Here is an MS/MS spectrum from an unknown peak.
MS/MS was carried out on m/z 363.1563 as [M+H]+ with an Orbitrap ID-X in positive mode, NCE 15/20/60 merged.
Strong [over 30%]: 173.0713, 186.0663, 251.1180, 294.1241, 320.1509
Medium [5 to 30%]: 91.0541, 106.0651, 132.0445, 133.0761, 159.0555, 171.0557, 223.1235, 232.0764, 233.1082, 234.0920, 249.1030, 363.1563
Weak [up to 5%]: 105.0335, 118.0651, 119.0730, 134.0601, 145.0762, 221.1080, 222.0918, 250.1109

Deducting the [M+H]+ adduct from the precursor gives 363.1563 - 1.0073 = 362.1490 Da.
Against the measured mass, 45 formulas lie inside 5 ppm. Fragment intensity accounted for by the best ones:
C19H18N6O2 -0.3 ppm, 100%
C10H20FN10O2P -0.6 ppm, 86%
C14H18F4N6O +3.3 ppm, 85%
C16H19FN6O3 -3.4 ppm, 91%
Chosen: C19H18N6O2. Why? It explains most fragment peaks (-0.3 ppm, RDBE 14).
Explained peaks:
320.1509 C18H18N5O+, loss of isocyanic acid (CHNO)
294.1241 C17H16N3O2+, loss of C2H3N3
251.1180 C16H15N2O+, loss of C3H4N4O
186.0663 C10H8N3O+, loss of C9H11N3O
173.0713 C10H9N2O+, loss of C9H10N4O
Suggested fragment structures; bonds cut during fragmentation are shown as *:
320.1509 *N1CCc2cc(NC(=O)c3ccccc3Cn3cncn3)ccc21
294.1241 *Cc1ccccc1C(=O)Nc1ccc2c(c1)CCN2C(N)=O
251.1180 *Cc1ccccc1C(=O)Nc1ccc2c(c1)CCN2*
186.0663 *C(=O)c1ccccc1Cn1cncn1
All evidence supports C19H18N6O2 with the connectivity NC(=O)N1CCc2cc(NC(=O)c3ccccc3Cn3cncn3)ccc21.
